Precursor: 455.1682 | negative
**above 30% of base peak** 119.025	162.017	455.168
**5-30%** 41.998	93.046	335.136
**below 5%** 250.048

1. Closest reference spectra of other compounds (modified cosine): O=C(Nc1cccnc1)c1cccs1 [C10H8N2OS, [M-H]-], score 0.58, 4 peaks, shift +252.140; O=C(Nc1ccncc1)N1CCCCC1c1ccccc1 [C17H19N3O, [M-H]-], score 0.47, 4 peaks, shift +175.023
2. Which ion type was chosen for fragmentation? [M-H]-
3. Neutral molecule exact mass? 456.1773
4. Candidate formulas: C23H27F3O6 (-1.1 ppm), C20H19F3N10 (+1.9 ppm), C24H23F3N4O2 (-4.0 ppm); 119 CHNOPSFCl formulas within 5 ppm
5. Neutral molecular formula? C24H23F3N4O2
6. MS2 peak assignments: 162.017 C6H3F3NO-; 119.025 C6H3N2O-; 93.046 C5H5N2-; 41.998 CNO-
7. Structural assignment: O=C(Nc1cccnc1)N1CCC(Cc2cccc(Oc3ccc(C(F)(F)F)cn3)c2)CC1
8. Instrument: Orbitrap ID-X
9. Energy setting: NCE 20/45/60 merged
